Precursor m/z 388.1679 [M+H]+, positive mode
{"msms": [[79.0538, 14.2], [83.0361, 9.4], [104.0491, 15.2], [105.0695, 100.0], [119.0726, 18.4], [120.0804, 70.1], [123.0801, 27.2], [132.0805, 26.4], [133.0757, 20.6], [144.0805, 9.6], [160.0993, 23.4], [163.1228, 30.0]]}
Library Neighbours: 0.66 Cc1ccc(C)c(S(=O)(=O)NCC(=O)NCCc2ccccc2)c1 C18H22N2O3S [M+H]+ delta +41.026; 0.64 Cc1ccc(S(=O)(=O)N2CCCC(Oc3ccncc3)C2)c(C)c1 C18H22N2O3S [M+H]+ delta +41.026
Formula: C20H25N3O3S
Fragments: 163.1228 C10H15N2+; 160.0993 C10H12N2+; 133.0757 C8H9N2+; 132.0805 C9H10N+; 120.0804 C8H10N+; 119.0726 C8H9N+; 105.0695 C8H9+; 104.0491 C7H6N+
Smiles: Cc1ccc(C)c(S(=O)(=O)NCC(=O)N2CCN(c3ccccc3)CC2)c1
Instrument: Orbitrap ID-X
Collision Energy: 60% (normalized)
